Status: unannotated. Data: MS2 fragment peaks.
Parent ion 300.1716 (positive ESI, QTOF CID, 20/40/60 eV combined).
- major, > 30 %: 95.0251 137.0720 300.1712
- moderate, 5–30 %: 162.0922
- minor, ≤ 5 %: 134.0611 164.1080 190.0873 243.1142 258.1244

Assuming [M+H]+, subtracting the adduct gives 300.1716 - 1.0073 = 299.1643 Da for the neutral.
Mass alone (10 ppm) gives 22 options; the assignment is C17H21N3O2, error +3.2 ppm, RDBE 9.
Which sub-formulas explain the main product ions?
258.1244 C14H16N3O2+, loss of propene (C3H6)
190.0873 C11H12NO2+, loss of C6H10N2
164.1080 C10H14NO+, loss of C7H8N2O
162.0922 C10H12NO+, loss of C7H10N2O
137.0720 C7H9N2O+, loss of C10H13NO
134.0611 C8H8NO+, loss of C9H14N2O
95.0251 C4H3N2O+, loss of C13H19NO
Likely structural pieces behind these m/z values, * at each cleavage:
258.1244 *n1cc(C(=O)N2CC(C)Oc3cc(C)ccc32)cn1
190.0873 *C(=O)N1CC(C)Oc2cc(C)ccc21
164.1080 *N1CC(C)Oc2cc(C)ccc21
162.0922 *N1CC(C)Oc2cc(C)ccc21
Note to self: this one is CCCn1cc(C(=O)N2CC(C)Oc3cc(C)ccc32)cn1, C17H21N3O2.
This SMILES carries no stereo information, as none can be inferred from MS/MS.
